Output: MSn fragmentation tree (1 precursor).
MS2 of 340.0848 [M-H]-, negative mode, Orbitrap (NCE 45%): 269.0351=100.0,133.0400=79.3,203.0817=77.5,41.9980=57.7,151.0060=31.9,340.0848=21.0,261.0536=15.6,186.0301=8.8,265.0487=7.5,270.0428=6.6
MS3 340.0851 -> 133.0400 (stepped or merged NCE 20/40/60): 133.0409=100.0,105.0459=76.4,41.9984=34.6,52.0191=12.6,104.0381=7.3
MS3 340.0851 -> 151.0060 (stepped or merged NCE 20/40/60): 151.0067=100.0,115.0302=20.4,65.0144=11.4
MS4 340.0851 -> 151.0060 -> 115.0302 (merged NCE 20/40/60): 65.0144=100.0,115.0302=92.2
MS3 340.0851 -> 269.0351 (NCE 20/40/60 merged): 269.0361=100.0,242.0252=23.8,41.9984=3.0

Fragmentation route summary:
C18H15ClN3O2- -(C11H11NO2)-> C7H4ClN2- -(ClH)-> C7H3N2-
1. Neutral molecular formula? C18H16ClN3O2
2. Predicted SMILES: c1cc(NC(=O)C(C)C)ccc1-c1nc(-c2ccc(Cl)cc2)no1
3. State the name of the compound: N-{4-[3-(4-chlorophenyl)-1,2,4-oxadiazol-5-yl]phenyl}-2-methylpropanamide
